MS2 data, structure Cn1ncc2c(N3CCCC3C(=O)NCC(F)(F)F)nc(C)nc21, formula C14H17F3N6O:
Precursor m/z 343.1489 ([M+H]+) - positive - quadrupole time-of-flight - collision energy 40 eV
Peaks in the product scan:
large	189.101; 216.125; 343.149
medium	147.067; 148.075; 162.090; 188.094
small	176.094
